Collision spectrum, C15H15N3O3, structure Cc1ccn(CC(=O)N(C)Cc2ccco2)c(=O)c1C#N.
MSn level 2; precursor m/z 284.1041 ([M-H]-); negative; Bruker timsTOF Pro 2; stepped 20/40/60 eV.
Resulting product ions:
peakList = [
    (89.0151,0.18,"C5HN2-"),
    (104.0382,0.08,"C6H4N2-"),
    (105.0223,0.06,"C6H3NO-"),
    (117.0448,0.04,"C7H5N2-"),
    (118.0293,0.12,"C7H4NO-"),
    (132.0322,0.65,"C7H4N2O-"),
    (145.0403,0.93,"C8H5N2O-"),
    (173.0355,0.80,"C9H5N2O2-"),
    (204.0772,0.03,"C10H10N3O2-"),
    (284.1044,1.00,"C15H14N3O3-")
]
CCS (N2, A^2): 164.0
